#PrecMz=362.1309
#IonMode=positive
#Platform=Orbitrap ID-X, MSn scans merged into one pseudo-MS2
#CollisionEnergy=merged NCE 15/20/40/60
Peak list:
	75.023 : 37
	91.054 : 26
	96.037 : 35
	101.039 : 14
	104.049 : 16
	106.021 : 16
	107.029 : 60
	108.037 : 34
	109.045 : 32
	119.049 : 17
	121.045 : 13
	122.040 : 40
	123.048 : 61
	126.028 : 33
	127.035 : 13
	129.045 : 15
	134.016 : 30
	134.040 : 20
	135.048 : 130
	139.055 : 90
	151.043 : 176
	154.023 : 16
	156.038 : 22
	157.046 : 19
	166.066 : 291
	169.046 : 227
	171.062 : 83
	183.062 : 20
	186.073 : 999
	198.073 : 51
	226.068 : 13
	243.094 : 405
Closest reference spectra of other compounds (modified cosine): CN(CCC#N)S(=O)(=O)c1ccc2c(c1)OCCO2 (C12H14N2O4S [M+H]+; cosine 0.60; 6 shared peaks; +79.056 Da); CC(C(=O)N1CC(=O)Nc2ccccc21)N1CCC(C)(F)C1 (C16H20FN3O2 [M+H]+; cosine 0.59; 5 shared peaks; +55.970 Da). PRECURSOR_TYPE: [M+H]+. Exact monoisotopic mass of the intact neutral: 361.1238. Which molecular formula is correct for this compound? C18H17F2N3O3. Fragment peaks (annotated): 243.094 C11H13F2N2O2+, 186.073 C9H10F2NO+, 166.066 C9H9FNO+. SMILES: COc1cc(F)c(C2CNC(=O)C2NC(=O)Nc2ccccc2)c(F)c1.
